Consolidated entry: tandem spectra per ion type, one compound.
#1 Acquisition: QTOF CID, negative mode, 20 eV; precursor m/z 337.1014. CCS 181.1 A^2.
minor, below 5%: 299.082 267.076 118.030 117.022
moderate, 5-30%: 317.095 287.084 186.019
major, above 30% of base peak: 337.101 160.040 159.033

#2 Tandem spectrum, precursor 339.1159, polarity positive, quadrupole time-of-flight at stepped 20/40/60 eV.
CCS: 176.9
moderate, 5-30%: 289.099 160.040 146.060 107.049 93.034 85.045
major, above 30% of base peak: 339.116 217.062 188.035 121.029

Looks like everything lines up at 338.1087 from 337.1014 as [M-H]-; 338.1086 from 339.1159 as [M+H]+ neutral.
Formula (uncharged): C16H16F2N2O4. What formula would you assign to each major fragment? from the [M+H]+ precursor, 146.060 C9H8NO+, 93.034 C6H5O+, 85.045 C5H6F+. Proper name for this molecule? 3-{3-[4,4-difluoro-3-(hydroxymethyl)piperidine-1-carbonyl]-1,2-oxazol-5-yl}phenol. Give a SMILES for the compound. c1(O)cccc(-c2cc(C(=O)N3CCC(F)(F)C(CO)C3)no2)c1.
